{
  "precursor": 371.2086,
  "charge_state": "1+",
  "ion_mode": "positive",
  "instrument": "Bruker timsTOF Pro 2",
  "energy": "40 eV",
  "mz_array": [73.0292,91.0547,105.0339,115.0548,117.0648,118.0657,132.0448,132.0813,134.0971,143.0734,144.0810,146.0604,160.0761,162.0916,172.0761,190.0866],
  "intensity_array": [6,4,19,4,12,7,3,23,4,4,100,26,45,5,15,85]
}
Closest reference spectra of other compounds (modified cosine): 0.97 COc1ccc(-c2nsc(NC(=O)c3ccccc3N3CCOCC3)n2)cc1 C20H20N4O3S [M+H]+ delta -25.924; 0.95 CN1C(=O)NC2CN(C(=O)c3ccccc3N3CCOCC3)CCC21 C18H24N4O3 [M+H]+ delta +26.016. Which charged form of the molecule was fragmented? [M+H]+. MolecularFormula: C20H26N4O3. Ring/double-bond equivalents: 10. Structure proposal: O=C(NC1CC(Cn2cccn2)CC1O)c1ccccc1N1CCOCC1.
